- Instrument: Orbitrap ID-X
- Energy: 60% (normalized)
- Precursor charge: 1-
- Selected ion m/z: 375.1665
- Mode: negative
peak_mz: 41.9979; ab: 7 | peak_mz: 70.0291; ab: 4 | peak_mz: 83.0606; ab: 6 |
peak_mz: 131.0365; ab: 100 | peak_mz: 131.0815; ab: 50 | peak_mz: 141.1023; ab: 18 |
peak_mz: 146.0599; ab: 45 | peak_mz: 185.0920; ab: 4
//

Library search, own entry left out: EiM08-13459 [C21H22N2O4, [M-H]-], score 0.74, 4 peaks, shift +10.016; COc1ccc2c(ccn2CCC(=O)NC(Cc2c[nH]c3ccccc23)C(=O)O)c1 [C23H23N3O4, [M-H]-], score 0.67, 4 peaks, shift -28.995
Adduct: [M-H]-
Determine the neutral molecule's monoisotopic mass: 376.1747
Which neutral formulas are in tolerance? C14H28F3N2O4P (-0.3 ppm), C10H28N6O7S (-0.6 ppm), C18H24N4O5 (-2.4 ppm); 44 CHNOPSFCl formulas within 5 ppm
Top-ranked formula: C18H24N4O5
Peak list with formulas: 185.0920 C8H13N2O3-; 141.1023 C7H13N2O-; 131.0815 C5H11N2O2-; 83.0606 C4H7N2-; 41.9979 CNO-
Q: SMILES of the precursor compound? COc1cccc2ccn(CCC(=O)NC(CCCNC(N)=O)C(=O)O)c12
